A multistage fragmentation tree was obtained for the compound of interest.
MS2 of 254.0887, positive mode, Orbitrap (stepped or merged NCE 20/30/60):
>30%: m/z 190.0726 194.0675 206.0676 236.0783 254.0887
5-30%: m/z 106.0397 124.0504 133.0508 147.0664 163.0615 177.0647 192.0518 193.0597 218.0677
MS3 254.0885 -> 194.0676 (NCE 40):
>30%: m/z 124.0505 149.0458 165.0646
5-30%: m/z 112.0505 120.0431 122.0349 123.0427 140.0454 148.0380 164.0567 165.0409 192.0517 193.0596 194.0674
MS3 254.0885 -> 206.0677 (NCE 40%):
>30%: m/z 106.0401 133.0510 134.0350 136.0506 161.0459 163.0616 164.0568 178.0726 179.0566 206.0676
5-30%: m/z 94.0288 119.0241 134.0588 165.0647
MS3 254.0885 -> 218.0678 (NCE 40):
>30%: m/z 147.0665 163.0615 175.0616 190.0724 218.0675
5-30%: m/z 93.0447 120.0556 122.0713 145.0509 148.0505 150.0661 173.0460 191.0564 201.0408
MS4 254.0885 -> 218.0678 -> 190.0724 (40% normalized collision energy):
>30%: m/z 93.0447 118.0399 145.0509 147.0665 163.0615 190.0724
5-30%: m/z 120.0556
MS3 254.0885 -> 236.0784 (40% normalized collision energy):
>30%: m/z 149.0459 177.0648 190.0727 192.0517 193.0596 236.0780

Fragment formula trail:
C9H12N5O4+ -(C2H4O2)-> C7H8N5O2+
C9H12N5O4+ -(CH4O2)-> C8H8N5O2+
C9H12N5O4+ -(H4O2)-> C9H8N5O2+ -(CO)-> C8H8N5O+
C9H12N5O4+ -(H2O)-> C9H10N5O3+
Question: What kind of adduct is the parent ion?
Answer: [M+H]+
Question: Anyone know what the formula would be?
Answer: C9H11N5O4
Question: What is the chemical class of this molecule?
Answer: Pterins and derivatives
Question: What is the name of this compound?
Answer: neopterin
Question: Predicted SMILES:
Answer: Nc1nc(=O)c2nc(C(O)C(O)CO)cnc2[nH]1
